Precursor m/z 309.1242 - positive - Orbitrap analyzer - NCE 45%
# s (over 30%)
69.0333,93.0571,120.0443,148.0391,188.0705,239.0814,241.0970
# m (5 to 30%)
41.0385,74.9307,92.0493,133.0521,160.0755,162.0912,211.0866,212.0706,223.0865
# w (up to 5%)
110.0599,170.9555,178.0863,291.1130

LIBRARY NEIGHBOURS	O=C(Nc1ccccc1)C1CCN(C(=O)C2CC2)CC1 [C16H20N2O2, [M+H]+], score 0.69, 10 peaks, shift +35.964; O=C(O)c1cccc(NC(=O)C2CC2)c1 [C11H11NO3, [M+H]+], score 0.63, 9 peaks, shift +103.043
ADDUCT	[M+H]+
CANDIDATE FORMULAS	C11H16N8OS (+0.5 ppm), C12H21ClF4O2 (+1.0 ppm), C18H16N2O3 (+2.7 ppm), C10H20N4O5S (+4.8 ppm); 24 CHNOPSFCl formulas within 5 ppm
FORMULA	C18H16N2O3
FRAGMENTS	188.0705 C11H10NO2+; 148.0391 C8H6NO2+; 120.0443 C7H6NO+; 93.0571 C6H7N+; 69.0333 C4H5O+
GROUPS	amide; lactam; benzene ring
SMILES	Cc1ccc2c(c1)NC(=O)c1cc(NC(=O)C3CC3)ccc1O2
